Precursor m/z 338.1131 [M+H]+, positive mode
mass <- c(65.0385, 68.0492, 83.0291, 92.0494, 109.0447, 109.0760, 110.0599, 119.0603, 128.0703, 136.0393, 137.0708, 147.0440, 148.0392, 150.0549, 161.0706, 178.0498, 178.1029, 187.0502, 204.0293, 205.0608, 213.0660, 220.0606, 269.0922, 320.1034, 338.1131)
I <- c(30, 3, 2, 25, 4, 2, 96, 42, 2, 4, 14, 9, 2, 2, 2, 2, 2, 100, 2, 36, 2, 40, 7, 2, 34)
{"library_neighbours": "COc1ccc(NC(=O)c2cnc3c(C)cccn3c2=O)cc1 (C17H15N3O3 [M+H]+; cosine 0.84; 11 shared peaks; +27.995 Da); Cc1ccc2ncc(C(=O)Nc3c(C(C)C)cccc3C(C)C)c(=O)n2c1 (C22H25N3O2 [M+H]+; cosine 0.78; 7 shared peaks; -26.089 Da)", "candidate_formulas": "C14H19F3NO3P (+1.1 ppm), C18H15N3O4 (-1.3 ppm), C9H17FN7O4P (-1.6 ppm), C11H20F4NO4P (-2.3 ppm), C12H21Cl2N5O2 (-4.2 ppm); 33 CHNOPSFCl formulas within 5 ppm", "formula": "C18H15N3O4", "fragments": "187.0502 C10H7N2O2+, 147.0440 C9H7O2+, 136.0393 C7H6NO2+, 119.0603 C7H7N2+, 110.0599 C6H8NO+, 92.0494 C6H6N+, 65.0385 C5H5+", "groups": "amide, benzene ring, pyridine, pyrimidine", "smiles": "Cc1ccc2ncc(C(=O)Nc3ccc4c(c3)OCCO4)c(=O)n2c1", "instrument": "Orbitrap ID-X, MSn scans merged into one pseudo-MS2", "collision_energy": "stepped or merged NCE 20/30/40/60"}
